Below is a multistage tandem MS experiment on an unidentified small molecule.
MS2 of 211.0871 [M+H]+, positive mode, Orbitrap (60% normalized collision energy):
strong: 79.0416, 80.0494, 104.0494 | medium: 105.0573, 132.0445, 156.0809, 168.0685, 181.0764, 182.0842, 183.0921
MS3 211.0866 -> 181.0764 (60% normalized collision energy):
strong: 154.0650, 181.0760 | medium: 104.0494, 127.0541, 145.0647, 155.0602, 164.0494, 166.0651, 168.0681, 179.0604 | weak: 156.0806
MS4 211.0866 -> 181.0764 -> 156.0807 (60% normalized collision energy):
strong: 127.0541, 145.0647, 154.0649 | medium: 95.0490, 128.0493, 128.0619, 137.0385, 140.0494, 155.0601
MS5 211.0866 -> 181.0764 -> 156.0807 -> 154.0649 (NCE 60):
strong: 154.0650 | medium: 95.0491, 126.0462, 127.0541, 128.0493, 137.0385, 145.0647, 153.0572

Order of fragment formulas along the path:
C13H11N2O+ -(CH2O)-> C12H9N2+
1. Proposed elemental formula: C13H10N2O
2. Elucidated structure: c1ccc(C=CC(=O)c2ccncc2)cn1
